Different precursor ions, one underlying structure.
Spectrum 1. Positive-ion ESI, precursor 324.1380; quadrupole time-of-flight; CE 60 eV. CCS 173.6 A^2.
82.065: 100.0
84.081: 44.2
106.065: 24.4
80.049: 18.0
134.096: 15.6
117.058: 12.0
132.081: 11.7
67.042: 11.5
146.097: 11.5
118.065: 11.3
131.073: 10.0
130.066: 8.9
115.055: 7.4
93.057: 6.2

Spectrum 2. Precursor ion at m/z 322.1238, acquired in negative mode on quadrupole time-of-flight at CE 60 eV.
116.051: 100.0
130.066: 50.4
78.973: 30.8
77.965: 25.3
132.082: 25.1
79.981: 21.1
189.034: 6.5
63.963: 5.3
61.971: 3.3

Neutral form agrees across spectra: 323.1307 from 324.1380 as [M+H]+, 323.1311 from 322.1238 as [M-H]-.
Q: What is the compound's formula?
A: C15H21N3O3S
Q: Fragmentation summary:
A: from the [M-H]- precursor, 132.082 C9H10N-; 130.066 C9H8N-; 116.051 C8H6N-; 78.973 HNO2S-; 77.965 NO2S-
Q: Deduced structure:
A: C1(C(=O)N2c3ccccc3CC2C)CCN(S(N)(=O)=O)CC1
Q: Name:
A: 4-(2-methyl-2,3-dihydro-1H-indole-1-carbonyl)piperidine-1-sulfonamide
